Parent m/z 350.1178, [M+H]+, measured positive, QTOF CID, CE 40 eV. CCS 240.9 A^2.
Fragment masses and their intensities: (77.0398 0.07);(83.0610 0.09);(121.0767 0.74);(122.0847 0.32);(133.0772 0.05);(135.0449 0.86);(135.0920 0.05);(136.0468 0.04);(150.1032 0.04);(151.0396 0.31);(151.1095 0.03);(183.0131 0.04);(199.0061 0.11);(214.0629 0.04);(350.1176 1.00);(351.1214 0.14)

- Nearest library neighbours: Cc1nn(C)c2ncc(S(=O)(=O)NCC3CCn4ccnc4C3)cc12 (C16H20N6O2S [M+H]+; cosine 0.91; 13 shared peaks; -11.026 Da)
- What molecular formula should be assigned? C16H19N3O4S
- Formula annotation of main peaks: 199.0061 C8H7O4S+; 135.0920 C8H11N2+; 135.0449 C8H7O2+; 133.0772 C8H9N2+; 122.0847 C7H10N2+; 121.0767 C7H9N2+; 83.0610 C4H7N2+; 77.0398 C6H5+
- Which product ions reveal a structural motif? 77.0398 = phenyl
- Translate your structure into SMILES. Cc1cc2c(cc1S(=O)(=O)NCC1CCn3ccnc3C1)OCO2
